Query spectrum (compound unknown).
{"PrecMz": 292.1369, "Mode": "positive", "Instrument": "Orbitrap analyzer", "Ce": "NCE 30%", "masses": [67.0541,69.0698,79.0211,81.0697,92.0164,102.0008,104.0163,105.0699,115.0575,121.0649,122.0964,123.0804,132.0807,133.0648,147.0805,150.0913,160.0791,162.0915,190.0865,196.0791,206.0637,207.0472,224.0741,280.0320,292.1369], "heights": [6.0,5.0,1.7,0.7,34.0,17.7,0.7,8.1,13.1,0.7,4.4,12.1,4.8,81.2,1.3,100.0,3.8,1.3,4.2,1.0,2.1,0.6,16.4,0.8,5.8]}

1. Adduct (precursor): [M+H-H2O]+
2. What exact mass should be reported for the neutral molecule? 309.1399
3. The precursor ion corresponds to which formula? C16H22NO2S+
4. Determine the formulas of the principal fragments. 224.0741 C11H14NO2S+, 150.0913 C9H12NO+, 133.0648 C9H9O+, 102.0008 C3H4NOS+, 92.0164 C2H6NOS+
5. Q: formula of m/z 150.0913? C9H12NO+
6. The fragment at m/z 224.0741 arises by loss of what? C5H8
7. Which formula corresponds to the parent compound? C16H23NO3S
8. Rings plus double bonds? 6
9. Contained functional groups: amide; alcohol; thioether; furan
10. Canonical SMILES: O=C(CSC1CCCC1)NCC1(O)CCCc2occc21
